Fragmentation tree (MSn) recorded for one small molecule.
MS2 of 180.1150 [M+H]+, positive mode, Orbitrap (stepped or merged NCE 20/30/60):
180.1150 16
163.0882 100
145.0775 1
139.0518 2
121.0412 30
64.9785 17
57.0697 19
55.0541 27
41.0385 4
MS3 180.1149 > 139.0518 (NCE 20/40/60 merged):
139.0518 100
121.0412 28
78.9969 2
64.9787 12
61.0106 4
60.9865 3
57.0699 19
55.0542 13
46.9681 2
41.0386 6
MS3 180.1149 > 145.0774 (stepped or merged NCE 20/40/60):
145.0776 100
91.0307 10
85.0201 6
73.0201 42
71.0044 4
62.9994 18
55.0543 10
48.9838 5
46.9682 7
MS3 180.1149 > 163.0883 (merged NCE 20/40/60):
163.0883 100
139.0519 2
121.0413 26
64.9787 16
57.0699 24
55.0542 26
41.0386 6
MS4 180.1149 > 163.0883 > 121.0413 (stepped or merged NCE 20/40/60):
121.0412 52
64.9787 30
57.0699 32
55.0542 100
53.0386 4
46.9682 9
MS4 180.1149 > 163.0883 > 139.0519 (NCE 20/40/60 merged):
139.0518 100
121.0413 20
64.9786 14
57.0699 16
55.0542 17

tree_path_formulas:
C7H19NO2P+ -(H5NO)-> C7H14OP+
C7H19NO2P+ -(H3N)-> C7H16O2P+ -(C3H6)-> C4H10O2P+
formula: C7H18NO2P
class: Organophosphorus compounds
smiles: C(C)CCP(=O)(O)CCCN
